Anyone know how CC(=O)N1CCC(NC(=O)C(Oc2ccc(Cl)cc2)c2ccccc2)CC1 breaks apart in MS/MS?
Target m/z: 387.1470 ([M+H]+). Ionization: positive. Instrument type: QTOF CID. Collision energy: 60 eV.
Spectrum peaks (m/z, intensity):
Peak m/z	80.0499	82.0657	84.0812	90.0471	91.0547	106.0656	118.0418	126.0915	134.0966	146.0974	153.0707	181.0644
Abund	52	1000	479	50	356	79	50	85	25	98	26	29
